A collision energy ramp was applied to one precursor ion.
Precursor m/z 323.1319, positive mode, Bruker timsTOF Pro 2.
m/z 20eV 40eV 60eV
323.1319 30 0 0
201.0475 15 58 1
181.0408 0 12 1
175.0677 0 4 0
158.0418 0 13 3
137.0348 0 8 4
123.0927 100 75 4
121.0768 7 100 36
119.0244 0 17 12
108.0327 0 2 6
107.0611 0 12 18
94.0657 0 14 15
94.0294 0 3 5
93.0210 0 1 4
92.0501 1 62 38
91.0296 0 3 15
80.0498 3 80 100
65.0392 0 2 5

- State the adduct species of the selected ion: [M+H]+
- Fragmentation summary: 201.0475 C8H7F2N2O2+, 181.0408 C8H6FN2O2+, 158.0418 C7H6F2NO+, 119.0244 C6H3N2O+, 91.0296 C5H3N2+, 80.0498 C5H6N+
- Top-ranked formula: C15H16F2N4O2
- Can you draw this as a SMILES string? CN(Cc1ccncc1)C(=O)Nc1cccc(OCC(F)F)n1
- Name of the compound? 1-[6-(2,2-difluoroethoxy)pyridin-2-yl]-3-methyl-3-[(pyridin-4-yl)methyl]urea
